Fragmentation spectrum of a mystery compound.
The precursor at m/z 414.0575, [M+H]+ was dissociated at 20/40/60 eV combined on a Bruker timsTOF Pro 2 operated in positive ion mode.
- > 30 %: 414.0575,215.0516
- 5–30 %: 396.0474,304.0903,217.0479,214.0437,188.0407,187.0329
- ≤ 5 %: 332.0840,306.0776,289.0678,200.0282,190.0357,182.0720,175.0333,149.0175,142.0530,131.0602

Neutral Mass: 413.0504
Precursor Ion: C19H16N3O4S2+
Formula: C19H15N3O4S2
Smiles: Cc1ccc(C(=O)O)cc1S(=O)(=O)Nc1ccc(-c2cn3ccsc3n2)cc1
